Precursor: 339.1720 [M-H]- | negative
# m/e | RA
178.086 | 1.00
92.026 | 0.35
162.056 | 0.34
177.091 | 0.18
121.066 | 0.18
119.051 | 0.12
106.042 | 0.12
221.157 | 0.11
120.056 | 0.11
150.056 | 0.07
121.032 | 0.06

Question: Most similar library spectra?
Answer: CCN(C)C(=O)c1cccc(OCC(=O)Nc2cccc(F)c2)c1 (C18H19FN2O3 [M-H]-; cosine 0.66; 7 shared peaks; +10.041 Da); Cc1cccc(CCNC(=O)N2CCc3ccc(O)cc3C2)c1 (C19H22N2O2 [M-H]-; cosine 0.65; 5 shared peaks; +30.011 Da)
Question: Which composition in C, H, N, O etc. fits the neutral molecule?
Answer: C20H24N2O3
Question: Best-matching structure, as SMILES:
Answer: CCN(C)C(=O)c1cccc(OCC(=O)Nc2cc(C)cc(C)c2)c1
Question: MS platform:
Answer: Bruker timsTOF Pro 2
Question: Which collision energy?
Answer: 60 eV
Question: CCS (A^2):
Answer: 195.5
